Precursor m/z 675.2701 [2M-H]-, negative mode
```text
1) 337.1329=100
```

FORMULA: C17H23ClN2O3
INSTRUMENT: Bruker timsTOF Pro 2
COLLISION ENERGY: 20 eV
CCS: 256.0
